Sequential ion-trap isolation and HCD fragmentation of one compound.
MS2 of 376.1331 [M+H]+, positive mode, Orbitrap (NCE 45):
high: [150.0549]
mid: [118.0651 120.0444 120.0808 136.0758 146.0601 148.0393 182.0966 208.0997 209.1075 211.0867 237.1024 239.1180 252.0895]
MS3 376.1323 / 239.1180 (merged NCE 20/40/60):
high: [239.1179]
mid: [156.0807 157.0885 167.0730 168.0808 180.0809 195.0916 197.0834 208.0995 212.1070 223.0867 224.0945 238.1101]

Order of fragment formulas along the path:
C18H22N3O4S+, minus C3H7NO3S gives C15H15N2O+
1. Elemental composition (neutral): C18H21N3O4S
2. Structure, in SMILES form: CCNS(=O)(=O)c1ccc2c(c1)N(C(=O)Cc1ccc(OC)cn1)CC2
